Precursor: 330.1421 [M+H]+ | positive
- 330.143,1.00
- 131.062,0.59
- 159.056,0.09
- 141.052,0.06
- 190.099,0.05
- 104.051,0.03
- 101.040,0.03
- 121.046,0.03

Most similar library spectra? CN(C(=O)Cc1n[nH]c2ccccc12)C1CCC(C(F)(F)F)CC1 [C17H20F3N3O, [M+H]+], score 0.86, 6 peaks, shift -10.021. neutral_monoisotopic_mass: 329.1340. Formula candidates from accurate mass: C18H17F2N3O (+2.6 ppm), C13H23F3NO3P (-5.9 ppm), C9H21ClFN7O3 (-9.2 ppm); 46 CHNOPSFCl formulas within 10 ppm. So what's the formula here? C18H17F2N3O. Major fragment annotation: 190.099 C10H12N3O+; 159.056 C9H7N2O+; 141.052 C8H7F2+. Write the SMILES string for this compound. CC(c1c(F)cccc1F)N(C)C(=O)Cc1c[nH]c2ncccc12. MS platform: Bruker timsTOF Pro 2. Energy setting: stepped 20/40/60 eV. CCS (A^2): 180.2.
